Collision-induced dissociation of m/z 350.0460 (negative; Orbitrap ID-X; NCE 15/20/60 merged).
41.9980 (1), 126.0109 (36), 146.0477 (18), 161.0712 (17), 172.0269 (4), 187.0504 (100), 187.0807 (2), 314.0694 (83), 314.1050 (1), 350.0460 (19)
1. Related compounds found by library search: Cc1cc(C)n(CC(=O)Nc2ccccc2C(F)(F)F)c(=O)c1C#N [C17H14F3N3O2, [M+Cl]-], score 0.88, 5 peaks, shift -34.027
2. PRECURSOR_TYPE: [M+Cl]-
3. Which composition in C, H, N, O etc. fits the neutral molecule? C16H14ClN3O2
4. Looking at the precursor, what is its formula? C16H14Cl2N3O2-
5. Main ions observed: 314.0694 C16H13ClN3O2-; 187.0504 C10H7N2O2-; 161.0712 C9H9N2O-
6. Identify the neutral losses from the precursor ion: ClH (hydrogen chloride) to 314.0694
7. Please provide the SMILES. c1c(NC(=O)Nc2cccc(Cl)c2)ccc2c1CC(=O)N2C
